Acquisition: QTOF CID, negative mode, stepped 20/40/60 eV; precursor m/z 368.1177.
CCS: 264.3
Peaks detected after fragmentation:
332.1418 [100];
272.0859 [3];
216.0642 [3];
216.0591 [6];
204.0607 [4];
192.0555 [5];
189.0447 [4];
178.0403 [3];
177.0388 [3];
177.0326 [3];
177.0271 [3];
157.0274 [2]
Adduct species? [M+Cl]-
Molecular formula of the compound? C17H20FN3O3
Putative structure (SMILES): COc1ccc2c(NC3CCOC4(CCOC4)C3)ncnc2c1F
